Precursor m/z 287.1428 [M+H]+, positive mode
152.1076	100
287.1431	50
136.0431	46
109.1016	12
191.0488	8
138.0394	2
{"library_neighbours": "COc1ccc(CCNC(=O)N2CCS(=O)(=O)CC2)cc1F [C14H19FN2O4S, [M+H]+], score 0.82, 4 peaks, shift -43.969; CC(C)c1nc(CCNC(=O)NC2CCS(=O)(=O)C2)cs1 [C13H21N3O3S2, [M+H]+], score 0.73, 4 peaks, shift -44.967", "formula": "C13H22N2O3S", "groups": "sulfone; urea", "smiles": "C1CS(=O)(=O)CC1NC(=O)NCCC1=CCCCC1", "instrument": "Bruker timsTOF Pro 2", "collision_energy": "20 eV", "ccs": "167.6"}
